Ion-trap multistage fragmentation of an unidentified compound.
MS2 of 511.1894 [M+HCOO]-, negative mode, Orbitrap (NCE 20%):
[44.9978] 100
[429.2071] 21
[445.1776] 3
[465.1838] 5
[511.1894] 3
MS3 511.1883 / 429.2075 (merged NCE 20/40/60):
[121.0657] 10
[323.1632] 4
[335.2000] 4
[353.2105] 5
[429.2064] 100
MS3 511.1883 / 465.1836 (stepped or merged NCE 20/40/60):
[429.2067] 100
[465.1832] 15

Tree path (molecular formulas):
C26H33ClFO7-, minus CH3ClO2 gives C25H30FO5-
C26H33ClFO7-, minus CH2O2 gives C25H31ClFO5-
{"formula": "C25H32ClFO5", "class": "Lipids and lipid-like molecules > Steroids and steroid derivatives > Pregnane steroids", "smiles": "C(=O)(CCl)C1(OC(=O)CC)C(C)CC2C3CCC4=CC(=O)C=CC4(C)C3(F)C(O)CC21C", "name": "Clobetasol propionate"}
